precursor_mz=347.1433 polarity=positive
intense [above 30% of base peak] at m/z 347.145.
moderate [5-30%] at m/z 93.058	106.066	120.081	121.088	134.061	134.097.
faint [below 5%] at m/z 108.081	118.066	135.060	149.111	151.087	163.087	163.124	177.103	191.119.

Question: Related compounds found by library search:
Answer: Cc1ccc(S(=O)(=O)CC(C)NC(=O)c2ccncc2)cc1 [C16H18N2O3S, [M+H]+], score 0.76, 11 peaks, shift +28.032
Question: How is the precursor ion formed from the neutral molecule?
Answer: [M+H]+
Question: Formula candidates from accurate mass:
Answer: C18H22N2O3S (+2.6 ppm), C18H22F4S (-5.2 ppm), C12H23N6O2PS (+5.6 ppm), C20H23ClO3 (+7.1 ppm), C15H24Cl2N4O (+9.6 ppm); 79 CHNOPSFCl formulas within 10 ppm
Question: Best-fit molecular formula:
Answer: C18H22N2O3S
Question: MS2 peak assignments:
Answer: 134.061 C8H8NO+; 106.066 C7H8N+; 93.058 C6H7N+
Question: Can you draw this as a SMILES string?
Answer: CCc1cnccc1C(=O)NC(C)CS(=O)(=O)c1ccc(C)cc1
Question: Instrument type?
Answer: Bruker timsTOF Pro 2
Question: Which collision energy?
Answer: stepped 20/40/60 eV
Question: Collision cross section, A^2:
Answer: 187.7
